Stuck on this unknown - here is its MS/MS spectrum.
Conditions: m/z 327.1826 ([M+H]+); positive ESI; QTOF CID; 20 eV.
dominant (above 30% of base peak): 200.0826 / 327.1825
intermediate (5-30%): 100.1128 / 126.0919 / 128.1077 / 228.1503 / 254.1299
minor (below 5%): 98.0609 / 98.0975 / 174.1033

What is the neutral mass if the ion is [M+H]+? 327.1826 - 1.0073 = 326.1753 Da.
32 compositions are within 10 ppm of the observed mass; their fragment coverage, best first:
C15H23FN4O3 -0.3 ppm, 100%
C16H27N2O3P -1.9 ppm, 100%
C18H22N4O2 +3.2 ppm, 100%
Equal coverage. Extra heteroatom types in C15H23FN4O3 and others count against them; C18H22N4O2 stands (+3.2 ppm, RDBE 10).
Assign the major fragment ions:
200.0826 C11H10N3O+, loss of C7H13NO
128.1077 C7H14NO+, loss of C11H9N3O
126.0919 C7H12NO+, loss of C11H11N3O
100.1128 C6H14N+, loss of C12H9N3O2
Annotation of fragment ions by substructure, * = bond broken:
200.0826 *C(=O)Nc1ccccc1-n1nccc1C
128.1077 *C(=O)N(CC)CC(=C)C
126.0919 *C(=O)N(CC)CC(=C)C
100.1128 *N(CC)CC(=C)C
We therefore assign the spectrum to C=C(C)CN(CC)C(=O)C(=O)Nc1ccccc1-n1nccc1C, a compound of formula C18H22N4O2.
